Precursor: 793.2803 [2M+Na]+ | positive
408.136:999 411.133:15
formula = C20H23N3O3S
precursor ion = C40H46N6NaO6S2+
instrument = Bruker timsTOF Pro 2
collision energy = 20 eV
ccs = 278.5
